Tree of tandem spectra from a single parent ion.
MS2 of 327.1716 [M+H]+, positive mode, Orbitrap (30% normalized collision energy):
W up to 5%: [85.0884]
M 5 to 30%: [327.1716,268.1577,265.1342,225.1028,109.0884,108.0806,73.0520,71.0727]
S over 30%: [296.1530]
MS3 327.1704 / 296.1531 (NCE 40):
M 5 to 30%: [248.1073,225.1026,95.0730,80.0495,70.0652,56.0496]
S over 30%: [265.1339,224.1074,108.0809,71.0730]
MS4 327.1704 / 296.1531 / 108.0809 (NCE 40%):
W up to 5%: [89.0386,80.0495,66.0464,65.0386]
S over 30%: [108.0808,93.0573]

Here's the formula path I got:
C19H23N2O3+, minus CH3O gives C18H20N2O2+, minus C11H10NO2 gives C7H10N+
formula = C19H22N2O3
name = Humantenmine
smiles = CCC1=NC2CC3(C(=O)N(OC)c4ccccc43)C3CC1C2CO3
